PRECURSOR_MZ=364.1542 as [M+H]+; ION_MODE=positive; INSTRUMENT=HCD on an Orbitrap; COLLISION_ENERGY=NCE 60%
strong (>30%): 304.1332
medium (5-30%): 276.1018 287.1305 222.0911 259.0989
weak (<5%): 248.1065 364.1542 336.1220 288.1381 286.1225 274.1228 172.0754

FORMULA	C22H21NO4
GROUPS	ester, alcohol, methoxy, benzene ring, pyridine
SMILES	COC(=O)C(O)c1c(C)nc2ccccc2c1-c1ccc2c(c1)CCCO2
